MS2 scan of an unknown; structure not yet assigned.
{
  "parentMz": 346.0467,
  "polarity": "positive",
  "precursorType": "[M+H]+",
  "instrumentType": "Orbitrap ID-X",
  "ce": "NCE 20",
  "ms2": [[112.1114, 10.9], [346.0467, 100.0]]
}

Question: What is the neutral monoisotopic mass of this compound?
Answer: 345.0398
Question: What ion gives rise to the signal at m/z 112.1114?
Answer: C7H14N+
Question: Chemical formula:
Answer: C14H20BrNO2S
Question: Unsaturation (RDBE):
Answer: 5
Question: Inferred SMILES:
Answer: CC(CS(=O)(=O)c1ccc(Br)cc1)N1CCCCC1
